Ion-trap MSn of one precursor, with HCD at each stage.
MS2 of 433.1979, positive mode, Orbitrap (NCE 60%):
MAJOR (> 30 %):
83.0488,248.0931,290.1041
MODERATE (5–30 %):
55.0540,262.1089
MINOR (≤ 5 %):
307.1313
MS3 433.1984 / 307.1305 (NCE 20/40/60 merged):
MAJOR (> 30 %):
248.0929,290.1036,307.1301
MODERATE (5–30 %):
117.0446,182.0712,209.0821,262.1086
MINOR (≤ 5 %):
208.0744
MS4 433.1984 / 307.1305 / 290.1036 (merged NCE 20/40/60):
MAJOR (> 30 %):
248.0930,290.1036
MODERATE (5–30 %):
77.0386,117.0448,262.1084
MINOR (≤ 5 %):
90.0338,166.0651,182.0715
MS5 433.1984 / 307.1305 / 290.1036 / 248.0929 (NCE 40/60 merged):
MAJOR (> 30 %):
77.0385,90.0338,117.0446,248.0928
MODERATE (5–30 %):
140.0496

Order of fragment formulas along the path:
C23H25N6O3+, minus C7H10O2 gives C16H15N6O+, minus H3N gives C16H12N5O+, minus C2H2O gives C14H10N5+
ADDUCT: [M+H]+
FORMULA: C23H24N6O3
SMILES: c1cn2c(CCC(=O)N3CCC4(CC3)OCCO4)nnc2c2cc(-c3ccccc3)nn12
